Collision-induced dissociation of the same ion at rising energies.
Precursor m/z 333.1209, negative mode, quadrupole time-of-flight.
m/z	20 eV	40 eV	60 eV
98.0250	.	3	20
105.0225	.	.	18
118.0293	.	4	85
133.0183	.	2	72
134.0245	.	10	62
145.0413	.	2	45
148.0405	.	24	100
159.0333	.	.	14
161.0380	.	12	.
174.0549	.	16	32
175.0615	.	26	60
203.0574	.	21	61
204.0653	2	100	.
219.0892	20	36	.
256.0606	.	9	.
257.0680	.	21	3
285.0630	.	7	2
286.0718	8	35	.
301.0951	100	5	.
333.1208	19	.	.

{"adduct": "[M-H]-", "fragments": "301.0951 C14H13N4O4-; 257.0680 C12H9N4O3-; 219.0892 C10H11N4O2-; 203.0574 C9H7N4O2-; 105.0225 C4HN4-; 98.0250 C4H4NO2-", "formula": "C15H18N4O5", "smiles": "COC(=O)CCC(=O)Nc1nnc(-c2ccc(OC)cc2OC)[nH]1"}
